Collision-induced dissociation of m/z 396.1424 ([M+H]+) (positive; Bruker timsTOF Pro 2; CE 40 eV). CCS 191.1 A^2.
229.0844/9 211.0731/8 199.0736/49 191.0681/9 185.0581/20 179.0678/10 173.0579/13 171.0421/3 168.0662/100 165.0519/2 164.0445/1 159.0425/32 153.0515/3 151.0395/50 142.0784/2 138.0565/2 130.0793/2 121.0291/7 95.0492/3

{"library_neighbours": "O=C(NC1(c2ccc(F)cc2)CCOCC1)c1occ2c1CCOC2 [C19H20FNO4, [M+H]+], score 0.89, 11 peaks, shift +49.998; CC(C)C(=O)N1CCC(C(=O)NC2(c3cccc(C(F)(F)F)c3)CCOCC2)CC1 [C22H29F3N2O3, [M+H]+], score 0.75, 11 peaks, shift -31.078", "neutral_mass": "395.1344", "formula": "C20H20F3NO4", "smiles": "O=C(NC1(c2cccc(C(F)(F)F)c2)CCOCC1)c1occ2c1CCOC2"}
